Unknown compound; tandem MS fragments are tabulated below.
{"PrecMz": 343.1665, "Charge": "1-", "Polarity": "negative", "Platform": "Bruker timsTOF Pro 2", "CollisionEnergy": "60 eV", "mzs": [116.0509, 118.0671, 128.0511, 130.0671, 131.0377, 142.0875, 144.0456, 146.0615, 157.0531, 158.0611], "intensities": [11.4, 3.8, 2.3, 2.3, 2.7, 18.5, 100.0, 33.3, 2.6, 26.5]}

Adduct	[M-H]-
Formula	C19H24N2O4
Groups	carboxylic acid, amide, lactam, benzene ring, piperidine
Smiles	O=C(O)CC1CCCN(C(=O)CCC2Cc3ccccc3NC2=O)C1
